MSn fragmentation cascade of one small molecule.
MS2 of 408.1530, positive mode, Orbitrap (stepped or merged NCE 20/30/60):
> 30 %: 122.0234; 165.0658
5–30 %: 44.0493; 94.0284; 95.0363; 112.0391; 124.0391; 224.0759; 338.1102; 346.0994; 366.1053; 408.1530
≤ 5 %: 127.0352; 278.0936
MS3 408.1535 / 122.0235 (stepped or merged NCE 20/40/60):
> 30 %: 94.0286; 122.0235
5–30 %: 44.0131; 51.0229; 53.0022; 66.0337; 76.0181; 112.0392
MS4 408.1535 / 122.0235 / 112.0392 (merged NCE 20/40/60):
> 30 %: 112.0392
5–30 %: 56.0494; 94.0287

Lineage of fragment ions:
C20H21F3N3O3+, minus C14H17F3N2O gives C6H4NO2+
1. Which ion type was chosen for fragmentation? [M+H]+
2. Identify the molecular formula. C20H20F3N3O3
3. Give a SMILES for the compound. CC(C)Oc1cncc(C(=O)N2CCNC(=O)C2c2ccc(C(F)(F)F)cc2)c1
